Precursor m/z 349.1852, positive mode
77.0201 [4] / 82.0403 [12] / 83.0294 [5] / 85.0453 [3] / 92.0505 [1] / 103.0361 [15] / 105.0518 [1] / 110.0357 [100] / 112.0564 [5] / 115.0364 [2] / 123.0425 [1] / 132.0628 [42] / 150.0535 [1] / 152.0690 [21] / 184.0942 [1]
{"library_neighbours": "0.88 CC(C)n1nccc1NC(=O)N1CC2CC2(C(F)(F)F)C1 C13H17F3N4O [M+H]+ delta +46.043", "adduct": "[M+H]+", "formula": "C15H23F3N4O2", "fragments": "152.0690 C6H9F3N+; 132.0628 C6H8F2N+; 103.0361 C5H5F2+", "smiles": "FC(F)(F)C1(OC)CCN(C(=O)Nc2cnn(C(C)(C)C)c2)CC1", "instrument": "Bruker timsTOF Pro 2", "collision_energy": "60 eV", "ccs": "187.2"}
